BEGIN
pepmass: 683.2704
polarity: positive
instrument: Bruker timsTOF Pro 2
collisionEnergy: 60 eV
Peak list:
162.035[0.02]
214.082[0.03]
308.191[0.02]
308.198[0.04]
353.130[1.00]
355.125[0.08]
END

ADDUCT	[2M+Na]+
NEUTRAL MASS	330.1402
FORMULA	C18H22N2O2S
SMILES	O=C(NC(CCCO)c1ccccc1)N1CCc2sccc2C1
